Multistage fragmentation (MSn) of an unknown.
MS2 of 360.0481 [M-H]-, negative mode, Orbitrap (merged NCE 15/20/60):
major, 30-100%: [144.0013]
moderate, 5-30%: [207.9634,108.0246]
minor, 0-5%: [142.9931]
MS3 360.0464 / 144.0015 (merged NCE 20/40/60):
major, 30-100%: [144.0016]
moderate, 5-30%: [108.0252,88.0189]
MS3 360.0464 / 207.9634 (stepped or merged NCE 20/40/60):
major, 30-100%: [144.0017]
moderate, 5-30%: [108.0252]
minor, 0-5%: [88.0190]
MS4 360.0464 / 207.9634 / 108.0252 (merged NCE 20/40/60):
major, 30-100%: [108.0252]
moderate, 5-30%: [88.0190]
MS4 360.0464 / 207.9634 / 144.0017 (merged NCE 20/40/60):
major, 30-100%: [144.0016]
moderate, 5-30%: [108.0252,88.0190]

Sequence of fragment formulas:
C15H16ClFNO4S-, minus C9H12O4S gives C6H4ClFN-
Which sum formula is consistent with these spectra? C15H17ClFNO4S. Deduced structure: CCOC(=O)C1=CCCCC1S(=O)(=O)Nc1ccc(F)cc1Cl.
